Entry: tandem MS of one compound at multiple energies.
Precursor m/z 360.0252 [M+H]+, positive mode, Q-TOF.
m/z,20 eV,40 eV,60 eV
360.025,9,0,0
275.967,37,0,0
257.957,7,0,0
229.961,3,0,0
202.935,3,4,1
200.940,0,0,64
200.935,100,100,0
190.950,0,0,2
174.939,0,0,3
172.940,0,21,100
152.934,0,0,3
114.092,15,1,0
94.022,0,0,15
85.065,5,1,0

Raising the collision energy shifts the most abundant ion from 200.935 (C7H3BrFO+) to 172.940 (C6H3BrF+).
Q: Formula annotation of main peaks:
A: 275.967 C9H8BrFNO3+, 200.935 C7H3BrFO+, 172.940 C6H3BrF+, 114.092 C6H12NO+, 94.022 C6H3F+
Q: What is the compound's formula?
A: C14H15BrFNO4
Q: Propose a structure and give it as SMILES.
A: O=C(O)CN(C(=O)c1ccc(Br)c(F)c1)C1CCOCC1
Q: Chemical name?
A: 2-[1-(4-bromo-3-fluorophenyl)-N-(oxan-4-yl)formamido]acetic acid
